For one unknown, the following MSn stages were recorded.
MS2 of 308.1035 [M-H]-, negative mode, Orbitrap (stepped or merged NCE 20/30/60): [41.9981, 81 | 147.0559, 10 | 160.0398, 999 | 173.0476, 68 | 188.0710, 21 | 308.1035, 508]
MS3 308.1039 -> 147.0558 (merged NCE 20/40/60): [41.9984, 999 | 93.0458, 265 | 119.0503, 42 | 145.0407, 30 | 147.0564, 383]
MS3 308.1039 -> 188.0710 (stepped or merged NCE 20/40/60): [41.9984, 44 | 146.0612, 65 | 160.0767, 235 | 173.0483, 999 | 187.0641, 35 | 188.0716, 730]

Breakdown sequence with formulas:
C17H14N3O3- -(C9H7NO2)-> C8H7N2O-
C17H14N3O3- -(C6H4N2O)-> C11H10NO2-
FORMULA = C17H15N3O3
SMILES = c12cc(C)ccc1C(=O)N(C(C)C(=O)Nc1cccnc1)C2=O
NAME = 2-(5-methyl-1,3-dioxo-2,3-dihydro-1H-isoindol-2-yl)-N-(pyridin-3-yl)propanamide
